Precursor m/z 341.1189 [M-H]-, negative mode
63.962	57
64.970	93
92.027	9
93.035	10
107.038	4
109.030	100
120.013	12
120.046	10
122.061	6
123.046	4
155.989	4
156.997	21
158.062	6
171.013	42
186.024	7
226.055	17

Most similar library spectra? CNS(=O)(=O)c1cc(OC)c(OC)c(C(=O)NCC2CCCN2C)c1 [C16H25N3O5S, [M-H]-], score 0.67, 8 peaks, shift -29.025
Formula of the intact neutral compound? C15H22N2O5S
Can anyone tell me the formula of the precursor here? C15H21N2O5S-
Can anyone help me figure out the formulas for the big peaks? 109.030 C6H5O2-, 64.970 HO2S-, 63.962 O2S-
Can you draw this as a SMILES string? C1(N(C)C)CC(CNS(=O)(=O)c2cc(OC)ccc2C(=O)O)C1
Instrument: Orbitrap ID-X
Collision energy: NCE 60
